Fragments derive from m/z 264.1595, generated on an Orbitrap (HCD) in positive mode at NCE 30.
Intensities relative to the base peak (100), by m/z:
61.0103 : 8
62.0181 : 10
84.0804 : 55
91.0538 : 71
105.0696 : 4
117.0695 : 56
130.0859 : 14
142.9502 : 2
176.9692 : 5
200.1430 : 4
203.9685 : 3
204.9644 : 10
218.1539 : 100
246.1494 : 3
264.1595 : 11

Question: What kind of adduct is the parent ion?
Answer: [M+H]+
Question: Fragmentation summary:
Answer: 218.1539 C14H20NO+; 117.0695 C9H9+; 91.0538 C7H7+
Question: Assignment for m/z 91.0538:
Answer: C7H7+
Question: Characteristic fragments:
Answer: 91.0538 = benzyl/tropylium
Question: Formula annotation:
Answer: C15H21NO3
Question: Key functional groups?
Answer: carboxylic acid, alcohol, secondary amine, benzene ring
Question: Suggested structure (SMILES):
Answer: O=C(O)C1(NC(CO)Cc2ccccc2)CCCC1
